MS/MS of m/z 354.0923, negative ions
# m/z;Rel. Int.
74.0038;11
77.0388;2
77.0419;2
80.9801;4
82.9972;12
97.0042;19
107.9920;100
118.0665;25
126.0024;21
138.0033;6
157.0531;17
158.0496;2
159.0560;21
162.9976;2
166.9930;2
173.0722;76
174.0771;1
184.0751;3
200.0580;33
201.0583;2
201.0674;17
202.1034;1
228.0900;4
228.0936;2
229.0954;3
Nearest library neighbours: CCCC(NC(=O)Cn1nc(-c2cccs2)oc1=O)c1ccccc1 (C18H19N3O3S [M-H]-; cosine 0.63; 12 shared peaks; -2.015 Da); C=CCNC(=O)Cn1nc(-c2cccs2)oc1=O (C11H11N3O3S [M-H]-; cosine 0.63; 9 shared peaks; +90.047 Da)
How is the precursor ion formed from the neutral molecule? [M-H]-
Neutral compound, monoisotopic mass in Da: 355.0991
Which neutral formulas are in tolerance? C26H13NO (-0.4 ppm), C12H16F3N3O6 (+1.3 ppm), C18H17N3O3S (+1.4 ppm), C17H19ClFNO4 (+2.6 ppm); 93 CHNOPSFCl formulas within 10 ppm
Which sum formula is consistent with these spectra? C18H17N3O3S
Predicted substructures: amide; benzene ring; thiophene
Q: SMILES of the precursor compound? c1ccc(-c2nn(CC(=O)NC3(c4ccccc4)CCC3)c(=O)o2)s1
Instrument: Bruker timsTOF Pro 2
Collision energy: 40 eV
CCS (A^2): 189.3
